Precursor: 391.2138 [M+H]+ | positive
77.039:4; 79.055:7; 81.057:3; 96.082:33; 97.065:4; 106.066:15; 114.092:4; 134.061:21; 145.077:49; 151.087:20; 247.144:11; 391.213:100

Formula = C23H26N4O2
Fragments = 151.087 C8H11N2O+, 145.077 C9H9N2+, 134.061 C8H8NO+, 106.066 C7H8N+, 96.082 C6H10N+
Smiles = O=C(CCc1cccnc1)NC1CC(Cn2ccnc2-c2ccccc2)CC1O
Name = rac-N-[(1R,2R)-2-hydroxy-4-[(2-phenyl-1H-imidazol-1-yl)methyl]cyclopentyl]-3-(pyridin-3-yl)propanamide
Instrument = Bruker timsTOF Pro 2
Collision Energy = 20/40/60 eV combined
Ccs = 184.1
